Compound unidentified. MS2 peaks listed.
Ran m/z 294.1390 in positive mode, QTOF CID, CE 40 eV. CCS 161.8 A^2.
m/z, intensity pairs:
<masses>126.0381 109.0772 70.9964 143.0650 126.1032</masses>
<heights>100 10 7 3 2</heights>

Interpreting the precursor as [M+H]+ gives M = 294.1390 - 1.0073, i.e. 293.1317 Da.
Taking C13H19N5OS from the 22 candidates at 10 ppm (+2.4 ppm error, RDBE 7).
Here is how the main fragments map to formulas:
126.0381 C6H8NS+, loss of C7H12N4O
109.0772 C6H9N2+, loss of C7H11N3OS
Product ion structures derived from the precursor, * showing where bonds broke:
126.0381 *Cc1csc(CC)n1
109.0772 *CCc1cnn(C)c1
Identified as N(Cc1csc(CC)n1)C(=O)NCCc1cnn(C)c1 (molecular formula C13H19N5OS).
